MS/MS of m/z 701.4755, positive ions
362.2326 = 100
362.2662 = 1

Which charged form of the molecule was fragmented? [2M+Na]+
neutral_monoisotopic_mass: 339.2423
Which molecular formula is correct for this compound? C20H29N5
Annotate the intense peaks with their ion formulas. 362.2326 C20H29N5Na+
Instrument: Bruker timsTOF Pro 2
Collision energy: 40 eV
CCS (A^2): 281.4
